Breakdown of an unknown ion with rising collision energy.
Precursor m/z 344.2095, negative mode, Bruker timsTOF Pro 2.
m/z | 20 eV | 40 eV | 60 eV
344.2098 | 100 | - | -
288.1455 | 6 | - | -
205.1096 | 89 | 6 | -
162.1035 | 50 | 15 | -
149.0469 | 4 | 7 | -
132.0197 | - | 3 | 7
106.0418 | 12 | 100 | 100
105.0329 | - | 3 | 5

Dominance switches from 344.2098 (C18H26N5O2-) to 106.0418 (C5H4N3-) across the collision energy range.
1. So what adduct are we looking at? [M-H]-
2. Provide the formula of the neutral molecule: C18H27N5O2
3. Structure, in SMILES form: CC(C)(C)n1cc(C#N)cc1NC(=O)NCCC(=O)N1CCCCC1
4. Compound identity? 3-(1-tert-butyl-4-cyano-1H-pyrrol-2-yl)-1-[3-oxo-3-(piperidin-1-yl)propyl]urea
